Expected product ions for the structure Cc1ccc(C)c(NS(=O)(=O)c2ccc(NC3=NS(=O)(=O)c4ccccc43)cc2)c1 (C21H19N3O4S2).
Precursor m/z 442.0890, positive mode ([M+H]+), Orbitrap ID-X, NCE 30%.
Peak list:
strong (>30%): 120.080 [C8H10N+] 121.088 [C8H11N+]
medium (5-30%): 258.046 [C13H10N2O2S+] 378.127 [C21H20N3O2S+] 442.089 [C21H20N3O4S2+]
weak (<5%): 136.076 259.052 [C13H11N2O2S+] 274.105
